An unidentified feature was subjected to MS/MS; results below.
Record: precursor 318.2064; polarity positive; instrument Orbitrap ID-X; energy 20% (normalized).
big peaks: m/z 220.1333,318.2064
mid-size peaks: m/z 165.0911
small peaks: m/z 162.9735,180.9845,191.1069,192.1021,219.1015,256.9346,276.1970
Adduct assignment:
[M+H]+
What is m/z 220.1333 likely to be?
C13H18NO2+
Neutral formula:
C19H27NO3
How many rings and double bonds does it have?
7
Class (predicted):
Organoheterocyclic compounds / Tetrahydroisoquinolines
Detected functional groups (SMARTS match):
ketone; methoxy; tertiary amine; benzene ring
Annotated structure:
COc1cc2c(cc1OC)C1CC(=O)C(CC(C)C)CN1CC2
